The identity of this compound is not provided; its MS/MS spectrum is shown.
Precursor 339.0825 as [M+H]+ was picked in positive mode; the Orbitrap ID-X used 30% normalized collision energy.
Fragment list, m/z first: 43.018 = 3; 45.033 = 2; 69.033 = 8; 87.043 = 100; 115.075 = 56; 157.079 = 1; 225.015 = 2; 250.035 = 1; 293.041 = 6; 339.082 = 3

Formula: C15H18N2O3S2
Groups: ester, thioether, thiophene, pyrimidine
Smiles: CCOC(=O)CCCSc1nc2sc3c(c2c(=O)[nH]1)CCC3
